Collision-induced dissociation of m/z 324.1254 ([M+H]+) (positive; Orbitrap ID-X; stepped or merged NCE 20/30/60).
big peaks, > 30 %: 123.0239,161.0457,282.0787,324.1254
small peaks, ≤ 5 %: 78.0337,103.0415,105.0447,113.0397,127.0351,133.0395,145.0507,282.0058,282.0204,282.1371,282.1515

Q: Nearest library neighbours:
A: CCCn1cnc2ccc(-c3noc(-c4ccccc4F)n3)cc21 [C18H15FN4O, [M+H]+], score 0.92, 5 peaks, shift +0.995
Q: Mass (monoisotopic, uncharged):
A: 323.1182
Q: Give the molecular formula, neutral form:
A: C17H14FN5O
Q: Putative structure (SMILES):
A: CC(C)n1nnc2ccc(-c3noc(-c4ccc(F)cc4)n3)cc21
Q: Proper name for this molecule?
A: 6-[5-(4-FLUOROPHENYL)-1,2,4-OXADIAZOL-3-YL]-1-(PROPAN-2-YL)-1H-1,2,3-BENZOTRIAZOLE
